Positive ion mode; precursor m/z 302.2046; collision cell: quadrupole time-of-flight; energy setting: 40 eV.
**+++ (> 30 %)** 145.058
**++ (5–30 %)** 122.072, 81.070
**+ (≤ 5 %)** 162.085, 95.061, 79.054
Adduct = [M+H]+
Neutral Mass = 301.1966
Precursor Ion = C15H26F2N3O+
Fragments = 145.058 C6H7F2N2+, 122.072 C6H8N3+, 81.070 C6H9+, 79.054 C6H7+
Formula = C15H25F2N3O
Smiles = CC(C)C(NCc1cn(C)nc1C(F)F)C1(CO)CCC1
Name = {1-[1-({[3-(difluoromethyl)-1-methyl-1H-pyrazol-4-yl]methyl}amino)-2-methylpropyl]cyclobutyl}methanol
